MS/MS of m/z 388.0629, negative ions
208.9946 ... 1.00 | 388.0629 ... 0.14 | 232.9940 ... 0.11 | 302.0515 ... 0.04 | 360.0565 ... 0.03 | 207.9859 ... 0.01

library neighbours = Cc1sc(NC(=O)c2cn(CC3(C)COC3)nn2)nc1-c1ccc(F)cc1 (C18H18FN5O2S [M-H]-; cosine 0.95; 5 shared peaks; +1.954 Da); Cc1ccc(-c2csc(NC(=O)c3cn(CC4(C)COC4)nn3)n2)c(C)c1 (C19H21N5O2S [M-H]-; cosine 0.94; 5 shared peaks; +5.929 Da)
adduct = [M-H]-
candidate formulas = C9H19F3NO10P (+0.8 ppm), C17H16ClN5O2S (-2.9 ppm), C16H21FNO3PS2 (+4.4 ppm), C13H11F4N7OS (+5.1 ppm); 174 CHNOPSFCl formulas within 10 ppm
formula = C17H16ClN5O2S
groups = amide, benzene ring, thiazole, aryl chloride
smiles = CC1(Cn2cc(C(=O)Nc3nc(-c4ccccc4Cl)cs3)nn2)COC1
instrument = Bruker timsTOF Pro 2
collision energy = 20 eV
ccs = 202.6
